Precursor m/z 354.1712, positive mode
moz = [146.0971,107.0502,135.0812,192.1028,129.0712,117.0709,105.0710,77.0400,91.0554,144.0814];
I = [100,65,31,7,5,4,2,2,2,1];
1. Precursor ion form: [M+H]+
2. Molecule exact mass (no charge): 353.1627
3. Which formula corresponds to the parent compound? C21H23NO4
4. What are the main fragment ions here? 192.1028 C11H14NO2+; 146.0971 C10H12N+; 135.0812 C9H11O+; 129.0712 C10H9+; 107.0502 C7H7O+
5. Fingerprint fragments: 107.0502 = hydroxybenzyl
6. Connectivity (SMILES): CCOc1ccc(CC(=O)N2CCC(C(=O)O)(c3ccccc3)C2)cc1
7. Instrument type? Bruker timsTOF Pro 2
8. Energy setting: 40 eV
9. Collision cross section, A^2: 190.6
